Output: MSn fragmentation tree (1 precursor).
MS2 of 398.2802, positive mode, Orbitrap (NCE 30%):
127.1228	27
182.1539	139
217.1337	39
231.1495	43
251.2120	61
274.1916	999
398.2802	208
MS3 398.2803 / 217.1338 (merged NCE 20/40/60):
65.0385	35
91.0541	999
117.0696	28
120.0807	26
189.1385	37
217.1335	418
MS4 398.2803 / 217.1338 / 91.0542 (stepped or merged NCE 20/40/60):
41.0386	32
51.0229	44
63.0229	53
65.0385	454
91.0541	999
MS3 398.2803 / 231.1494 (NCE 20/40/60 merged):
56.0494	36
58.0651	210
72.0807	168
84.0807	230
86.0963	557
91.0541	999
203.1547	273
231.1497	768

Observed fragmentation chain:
C24H36N3O2+, minus C11H19NO gives C13H17N2O+, minus C6H10N2O gives C7H7+
C24H36N3O2+, minus C10H17NO gives C14H19N2O+
1. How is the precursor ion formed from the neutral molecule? [M+H]+
2. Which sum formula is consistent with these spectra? C24H35N3O2
3. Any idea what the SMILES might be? O=C(CC1CCCCC1)N1CCCN(C2CCN(Cc3ccccc3)C2=O)CC1
